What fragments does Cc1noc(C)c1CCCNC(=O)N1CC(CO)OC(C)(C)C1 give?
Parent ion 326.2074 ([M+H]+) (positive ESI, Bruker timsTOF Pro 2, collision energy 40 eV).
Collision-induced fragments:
72.082:58 [C4H10N+]; 82.066:77 [C5H8N+]; 84.082:504 [C5H10N+]; 86.097:163 [C5H12N+]; 98.097:184 [C6H12N+]; 110.097:219 [C7H12N+]; 128.107:334 [C7H14NO+]; 146.118:1000 [C7H16NO2+]
Ion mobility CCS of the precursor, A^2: 168.6
